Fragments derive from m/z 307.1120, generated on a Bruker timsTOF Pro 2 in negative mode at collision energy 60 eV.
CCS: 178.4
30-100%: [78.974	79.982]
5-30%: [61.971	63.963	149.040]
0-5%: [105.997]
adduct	[M-H]-
formula	C15H20N2O3S
smiles	NS(=O)(=O)C1CCN(C(=O)Cc2ccc3c(c2)CCC3)C1
name	1-[2-(2,3-dihydro-1H-inden-5-yl)acetyl]pyrrolidine-3-sulfonamide
